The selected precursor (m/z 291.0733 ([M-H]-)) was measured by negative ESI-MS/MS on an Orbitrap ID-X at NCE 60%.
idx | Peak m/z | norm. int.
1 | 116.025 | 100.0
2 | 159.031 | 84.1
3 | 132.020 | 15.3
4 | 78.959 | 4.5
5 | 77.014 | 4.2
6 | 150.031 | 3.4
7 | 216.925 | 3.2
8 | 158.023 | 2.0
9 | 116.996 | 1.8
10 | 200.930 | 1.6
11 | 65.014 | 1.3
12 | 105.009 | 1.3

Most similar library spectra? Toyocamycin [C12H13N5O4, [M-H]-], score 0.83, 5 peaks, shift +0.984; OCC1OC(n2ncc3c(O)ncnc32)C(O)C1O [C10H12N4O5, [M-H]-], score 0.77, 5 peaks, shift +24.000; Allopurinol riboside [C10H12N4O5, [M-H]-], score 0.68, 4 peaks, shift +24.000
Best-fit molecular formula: C12H12N4O5
Annotated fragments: 159.031 C7H3N4O-; 132.020 C6H2N3O-; 116.025 C6H2N3-
Characteristic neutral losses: C5H8O4 (an anhydropentose) to 159.031
Output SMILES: N#Cc1cn(C2OC(CO)C(O)C2O)c2nc[nH]c(=O)c12
Can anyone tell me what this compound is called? Jaspamycin
